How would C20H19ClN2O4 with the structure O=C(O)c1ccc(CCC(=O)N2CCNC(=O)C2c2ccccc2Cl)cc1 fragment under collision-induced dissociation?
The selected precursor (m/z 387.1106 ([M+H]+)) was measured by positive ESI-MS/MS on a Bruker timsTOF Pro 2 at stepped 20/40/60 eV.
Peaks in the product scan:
77.0391[0.18] [C6H5+] / 99.0558[0.21] [C4H7N2O+] / 103.0537[0.34] [C8H7+] / 105.0709[0.20] [C8H9+] / 108.0553[0.05] / 117.0344[0.06] [C8H5O+] / 131.0495[0.68] [C9H7O+] / 135.0445[0.13] [C8H7O2+] / 140.0270[0.33] [C7H7ClN+] / 149.0609[0.28] [C9H9O2+] / 158.0594[0.12] [C10H8NO+] / 175.0869[0.11] [C10H11N2O+] / 183.0678[0.12] [C9H12ClN2+] / 209.0480[0.11] [C10H10ClN2O+] / 220.0974[0.70] [C12H14NO3+] / 316.0696[0.05] / 324.0802[0.05] [C19H15ClNO2+] / 359.1184[0.08] [C19H20ClN2O3+] / 369.1004[1.00] [C20H18ClN2O3+] / 387.1143[0.24] [C20H20ClN2O4+]
